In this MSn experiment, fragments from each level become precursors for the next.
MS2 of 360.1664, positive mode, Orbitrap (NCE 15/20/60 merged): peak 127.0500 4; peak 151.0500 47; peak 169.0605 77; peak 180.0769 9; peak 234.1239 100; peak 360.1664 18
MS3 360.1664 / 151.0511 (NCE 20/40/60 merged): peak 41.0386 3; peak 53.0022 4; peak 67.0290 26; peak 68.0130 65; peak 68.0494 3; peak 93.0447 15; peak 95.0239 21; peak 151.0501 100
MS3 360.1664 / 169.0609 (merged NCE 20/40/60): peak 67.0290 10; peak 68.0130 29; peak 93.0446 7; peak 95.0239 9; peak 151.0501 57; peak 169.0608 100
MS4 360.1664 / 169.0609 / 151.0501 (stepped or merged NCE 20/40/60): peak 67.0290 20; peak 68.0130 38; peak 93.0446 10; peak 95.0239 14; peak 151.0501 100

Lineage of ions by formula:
C17H22N5O4+, minus C10H15N3O2 gives C7H7N2O2+
1. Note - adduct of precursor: [M+H]+
2. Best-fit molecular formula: C17H21N5O4
3. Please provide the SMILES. COc1cnc(OC2CCN(C(=O)c3cc4n(n3)CCCO4)CC2)nc1
4. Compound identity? 5-methoxy-2-[(1-{5H,6H,7H-pyrazolo[3,2-b][1,3]oxazine-2-carbonyl}piperidin-4-yl)oxy]pyrimidine
